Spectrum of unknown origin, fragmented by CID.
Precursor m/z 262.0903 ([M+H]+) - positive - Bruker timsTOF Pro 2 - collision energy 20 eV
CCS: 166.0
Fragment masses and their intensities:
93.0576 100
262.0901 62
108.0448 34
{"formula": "C14H15NO2S", "name": "4-[(3,4-dimethylbenzenesulfonyl)methyl]pyridine", "smiles": "Cc1ccc(S(=O)(=O)Cc2ccncc2)cc1C"}
